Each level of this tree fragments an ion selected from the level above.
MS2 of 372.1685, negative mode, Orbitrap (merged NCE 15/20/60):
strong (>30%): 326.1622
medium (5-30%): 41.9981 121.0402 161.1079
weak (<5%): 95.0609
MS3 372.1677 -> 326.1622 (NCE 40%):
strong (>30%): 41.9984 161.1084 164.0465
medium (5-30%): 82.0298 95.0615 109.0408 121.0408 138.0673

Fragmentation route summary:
C18H22N5O4- -(CH2O2)-> C17H20N5O2-
Adduct	[M+HCOO]-
Formula	C17H21N5O2
Smiles	Cn1nccc1C12CCC(C1)C2C(=O)NCCc1cnc(=O)[nH]c1
